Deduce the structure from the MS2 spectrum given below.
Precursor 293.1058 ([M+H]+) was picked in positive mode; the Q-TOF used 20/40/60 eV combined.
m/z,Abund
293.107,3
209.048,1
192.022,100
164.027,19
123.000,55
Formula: C15H17ClN2O2
Rdbe: 8
Groups: amide; benzene ring; indole; aryl chloride
Smiles: Cn1c(C(=O)NC2CCOCC2)c(Cl)c2ccccc21
